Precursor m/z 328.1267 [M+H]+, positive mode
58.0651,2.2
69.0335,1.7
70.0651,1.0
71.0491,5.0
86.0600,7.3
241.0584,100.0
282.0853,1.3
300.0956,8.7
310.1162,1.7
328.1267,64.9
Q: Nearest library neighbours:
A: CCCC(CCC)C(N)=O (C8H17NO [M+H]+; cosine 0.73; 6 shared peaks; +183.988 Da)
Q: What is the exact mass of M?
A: 327.1195
Q: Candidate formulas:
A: C15H16F3N3O2 (-0.1 ppm), C7H18ClF4N7O (-1.0 ppm), C8H16F3N9S (-2.2 ppm), C11H26N3O2PS2 (-3.0 ppm); 29 CHNOPSFCl formulas within 5 ppm
Q: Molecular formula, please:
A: C15H16F3N3O2
Q: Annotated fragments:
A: 300.0956 C13H13F3N3O2+; 241.0584 C11H8F3N2O+; 86.0600 C4H8NO+; 71.0491 C4H7O+
Q: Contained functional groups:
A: secondary amine, benzene ring, trifluoromethyl
Q: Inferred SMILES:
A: FC(F)(F)Cc1noc(-c2cccc(CNC3CCOC3)c2)n1
Q: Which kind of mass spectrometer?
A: Orbitrap ID-X
Q: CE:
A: NCE 20
